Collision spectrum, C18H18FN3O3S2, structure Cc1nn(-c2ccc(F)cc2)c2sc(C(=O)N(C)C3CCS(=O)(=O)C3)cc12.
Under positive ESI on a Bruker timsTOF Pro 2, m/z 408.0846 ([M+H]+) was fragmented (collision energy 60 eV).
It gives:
MAJOR, over 30%	146.041 / 231.039 [C12H8FN2S+] / 187.067 / 199.067 / 217.024 [C11H6FN2S+] / 200.074 / 218.031 / 190.013
Collision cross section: 199.2
